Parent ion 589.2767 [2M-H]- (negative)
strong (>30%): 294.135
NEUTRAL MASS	295.1420
FORMULA	C15H21NO5
FRAGMENTS	294.135 C15H20NO5-
RDBE	6
INSTRUMENT	Bruker timsTOF Pro 2
COLLISION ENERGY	20 eV
CCS	235.1
